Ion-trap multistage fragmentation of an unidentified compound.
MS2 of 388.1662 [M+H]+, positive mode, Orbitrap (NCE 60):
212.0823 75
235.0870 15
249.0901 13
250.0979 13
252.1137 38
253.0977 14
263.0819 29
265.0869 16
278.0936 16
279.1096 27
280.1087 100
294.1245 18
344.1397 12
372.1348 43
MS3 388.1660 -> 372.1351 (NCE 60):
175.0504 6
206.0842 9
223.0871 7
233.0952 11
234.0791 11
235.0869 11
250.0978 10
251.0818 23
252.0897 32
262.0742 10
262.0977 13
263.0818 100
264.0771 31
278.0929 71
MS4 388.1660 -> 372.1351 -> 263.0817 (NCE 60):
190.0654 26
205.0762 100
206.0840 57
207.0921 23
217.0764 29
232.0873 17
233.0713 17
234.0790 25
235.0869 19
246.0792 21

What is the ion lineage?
C23H22N3O3+ -(CH4)-> C22H18N3O3+ -(C6H7NO)-> C16H11N2O2+
{"formula": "C23H21N3O3", "name": "APS-2-79", "smiles": "COc1cc2ncnc(Nc3ccc(Oc4ccccc4)cc3C)c2cc1OC"}
